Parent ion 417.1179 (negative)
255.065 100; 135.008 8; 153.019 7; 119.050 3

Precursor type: [M-H]-
Q: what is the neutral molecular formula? C21H22O9
Q: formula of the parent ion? C21H21O9-
Pathway, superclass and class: Shikimates and Phenylpropanoids; Flavonoids
Inferred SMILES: C1C(=O)c2ccc(O)cc2OC1c1ccc(OC2OC(CO)C(O)C(O)C2O)cc1
Assigned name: Liquiritin
The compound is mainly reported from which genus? Glycyrrhiza
Which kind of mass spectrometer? Orbitrap ID-X
Energy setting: NCE 30%
